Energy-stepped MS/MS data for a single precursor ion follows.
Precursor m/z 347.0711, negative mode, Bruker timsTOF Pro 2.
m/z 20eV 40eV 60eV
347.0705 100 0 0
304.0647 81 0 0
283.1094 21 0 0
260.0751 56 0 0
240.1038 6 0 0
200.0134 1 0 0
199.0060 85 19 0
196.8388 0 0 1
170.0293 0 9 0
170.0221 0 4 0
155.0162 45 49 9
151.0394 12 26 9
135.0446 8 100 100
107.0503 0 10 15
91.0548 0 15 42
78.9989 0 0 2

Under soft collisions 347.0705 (C16H15N2O5S-) leads; under hard collisions 135.0446 (C8H7O2-) leads.
{"adduct": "[M-H]-", "fragments": "304.0647 C15H14NO4S-, 260.0751 C14H14NO2S-, 199.0060 C8H7O4S-, 155.0162 C7H7O2S-, 135.0446 C8H7O2-, 107.0503 C7H7O-, 91.0548 C7H7-", "formula": "C16H16N2O5S", "smiles": "Cc1cc(C(=O)O)ccc1S(=O)(=O)NC(C(N)=O)c1ccccc1"}
